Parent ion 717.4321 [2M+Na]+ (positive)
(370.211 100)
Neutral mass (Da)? 347.2209. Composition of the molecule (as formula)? C19H29N3O3. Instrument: Bruker timsTOF Pro 2. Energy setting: stepped 20/40/60 eV. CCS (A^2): 262.9.
